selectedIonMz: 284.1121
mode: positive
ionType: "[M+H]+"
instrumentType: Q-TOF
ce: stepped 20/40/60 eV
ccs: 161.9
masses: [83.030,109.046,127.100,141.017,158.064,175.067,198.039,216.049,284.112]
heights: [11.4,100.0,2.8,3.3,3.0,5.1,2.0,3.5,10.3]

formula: C14H18FNO2S
smiles: O=C(CS(=O)Cc1cccc(F)c1)NC1CCCC1
name: N-cyclopentyl-2-[(3-fluorophenyl)methanesulfinyl]acetamide
